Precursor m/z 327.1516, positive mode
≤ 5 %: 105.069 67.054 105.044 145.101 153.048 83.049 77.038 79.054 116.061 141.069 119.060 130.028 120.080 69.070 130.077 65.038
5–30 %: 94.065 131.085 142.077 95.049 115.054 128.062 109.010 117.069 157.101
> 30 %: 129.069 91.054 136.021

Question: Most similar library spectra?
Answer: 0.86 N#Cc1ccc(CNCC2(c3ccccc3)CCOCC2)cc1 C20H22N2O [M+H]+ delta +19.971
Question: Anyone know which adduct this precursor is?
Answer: [M+H]+
Question: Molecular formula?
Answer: C19H22N2OS
Question: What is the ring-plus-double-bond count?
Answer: 10
Question: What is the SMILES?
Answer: S=C(NCC1(c2ccccc2)CCOCC1)Nc1ccccc1
Question: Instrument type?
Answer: Orbitrap ID-X
Question: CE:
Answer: 60% (normalized)
